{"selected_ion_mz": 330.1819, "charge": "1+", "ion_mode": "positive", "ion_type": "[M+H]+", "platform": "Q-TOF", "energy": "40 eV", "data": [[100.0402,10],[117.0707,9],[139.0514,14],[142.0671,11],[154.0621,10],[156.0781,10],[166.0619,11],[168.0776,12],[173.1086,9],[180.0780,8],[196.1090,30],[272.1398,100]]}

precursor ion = C18H24N3O3+
fragments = 272.1398 C15H18N3O2+, 196.1090 C9H14N3O2+, 168.0776 C7H10N3O2+, 166.0619 C7H8N3O2+, 156.0781 C6H10N3O2+, 154.0621 C6H8N3O2+, 142.0671 C10H8N+, 139.0514 C6H7N2O2+
formula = C18H23N3O3
rdbe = 9
groups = methoxy, aniline nitrogen, benzene ring, morpholine, pyrimidine
smiles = COc1cc(OC)nc(N2CC(c3ccccc3C)OCC2C)n1
